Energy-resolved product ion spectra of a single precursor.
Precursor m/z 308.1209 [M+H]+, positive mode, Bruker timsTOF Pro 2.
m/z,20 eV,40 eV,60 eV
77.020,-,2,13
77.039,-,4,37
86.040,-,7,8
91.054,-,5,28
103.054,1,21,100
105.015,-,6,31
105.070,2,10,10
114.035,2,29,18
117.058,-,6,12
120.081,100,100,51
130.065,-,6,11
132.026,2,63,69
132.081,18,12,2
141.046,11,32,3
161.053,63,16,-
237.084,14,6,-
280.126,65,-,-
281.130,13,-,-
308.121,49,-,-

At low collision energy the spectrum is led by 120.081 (C8H10N+); at high energy, 103.054 (C8H7+) takes over.
Annotated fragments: 280.126 C14H16F2N3O+; 237.084 C12H11F2N2O+; 161.053 C6H7F2N2O+; 141.046 C6H6FN2O+; 132.081 C9H10N+; 132.026 C5H4F2NO+; 130.065 C9H8N+; 120.081 C8H10N+. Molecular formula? C15H15F2N3O2. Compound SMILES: O=C1CN(Cc2ncoc2C(F)F)C(c2ccccc2)CN1.
